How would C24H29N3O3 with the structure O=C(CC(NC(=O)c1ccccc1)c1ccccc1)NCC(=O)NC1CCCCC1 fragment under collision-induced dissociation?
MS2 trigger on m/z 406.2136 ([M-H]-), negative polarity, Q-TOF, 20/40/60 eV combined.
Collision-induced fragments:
103.056	24	C8H7-
120.046	125	C7H6NO-
153.103	95	C8H13N2O-
155.119	467	C8H15N2O-
160.077	53	C10H10NO-
181.098	45	C9H13N2O2-
197.129	90	C10H17N2O2-
285.161	999	C17H21N2O2-
406.213	340	C24H28N3O3-
CCS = 203.0
